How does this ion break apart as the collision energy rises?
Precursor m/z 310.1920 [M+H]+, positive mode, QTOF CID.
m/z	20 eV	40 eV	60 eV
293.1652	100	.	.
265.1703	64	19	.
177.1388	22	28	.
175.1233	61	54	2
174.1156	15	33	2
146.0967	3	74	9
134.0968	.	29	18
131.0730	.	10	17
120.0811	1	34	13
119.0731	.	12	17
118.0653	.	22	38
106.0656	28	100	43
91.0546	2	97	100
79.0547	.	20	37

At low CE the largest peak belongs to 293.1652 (C19H21N2O+); by high CE, 91.0546 (C7H7+) is largest.
Formula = C19H23N3O
Smiles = Cc1ccccc1N1CCN(C(=O)C(N)c2ccccc2)CC1
Name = (2R)-2-amino-1-[4-(2-methylphenyl)piperazin-1-yl]-2-phenylethan-1-one
